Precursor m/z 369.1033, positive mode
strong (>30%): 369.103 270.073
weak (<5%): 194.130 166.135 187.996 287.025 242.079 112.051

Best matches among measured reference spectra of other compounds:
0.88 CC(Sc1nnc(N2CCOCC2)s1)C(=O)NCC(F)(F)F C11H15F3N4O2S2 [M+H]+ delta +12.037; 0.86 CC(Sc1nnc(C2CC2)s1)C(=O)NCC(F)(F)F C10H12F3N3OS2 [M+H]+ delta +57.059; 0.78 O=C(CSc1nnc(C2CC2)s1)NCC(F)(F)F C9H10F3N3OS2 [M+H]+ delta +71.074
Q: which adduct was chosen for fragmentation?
[M+H]+
What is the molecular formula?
C13H19F3N4OS2
Which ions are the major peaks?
270.073 C11H16N3OS2+
rdbe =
5
Detected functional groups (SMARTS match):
amide; thioether; trifluoromethyl
SMILES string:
CC(Sc1nnc(NC2CCCCC2)s1)C(=O)NCC(F)(F)F
Instrument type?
Bruker timsTOF Pro 2
Collision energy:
20 eV
Collision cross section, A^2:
186.0
